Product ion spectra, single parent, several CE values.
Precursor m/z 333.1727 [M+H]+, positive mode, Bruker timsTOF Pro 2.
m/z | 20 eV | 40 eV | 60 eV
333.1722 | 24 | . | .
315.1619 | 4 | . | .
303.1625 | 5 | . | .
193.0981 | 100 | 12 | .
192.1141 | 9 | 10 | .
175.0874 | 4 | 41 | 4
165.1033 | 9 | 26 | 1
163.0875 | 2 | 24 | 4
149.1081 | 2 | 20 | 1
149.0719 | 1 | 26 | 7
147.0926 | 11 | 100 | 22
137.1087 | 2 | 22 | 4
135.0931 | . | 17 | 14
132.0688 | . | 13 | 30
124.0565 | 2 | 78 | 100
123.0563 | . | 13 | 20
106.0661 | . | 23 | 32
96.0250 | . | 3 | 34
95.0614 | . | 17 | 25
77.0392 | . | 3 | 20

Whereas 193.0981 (C10H13N2O2+) is the most intense fragment under gentle conditions, 124.0565 (C7H7FN+) prevails under harsh ones.
Q: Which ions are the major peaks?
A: 193.0981 C10H13N2O2+; 124.0565 C7H7FN+; 96.0250 C5H3FN+
Q: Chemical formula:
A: C17H21FN4O2
Q: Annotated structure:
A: CC(NC(=O)c1cn(C)nc1C1CCOCC1)c1cncc(F)c1
